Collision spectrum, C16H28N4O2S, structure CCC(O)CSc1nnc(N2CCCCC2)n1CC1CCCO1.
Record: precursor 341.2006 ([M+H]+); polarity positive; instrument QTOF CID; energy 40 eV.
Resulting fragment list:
185.0864 100.0 [C7H13N4S+]
269.1440 99.8 [C12H21N4OS+]
239.1333 36.8 [C11H19N4S+]
341.2013 17.7 [C16H29N4O2S+]
85.0654 13.1 [C5H9O+]
257.1440 12.8 [C11H21N4OS+]
183.0711 12.4 [C7H11N4S+]
184.0789 9.7
111.0925 8.3
197.0865 7.7 [C8H13N4S+]
129.0243 5.3
267.1281 3.4 [C12H19N4OS+]
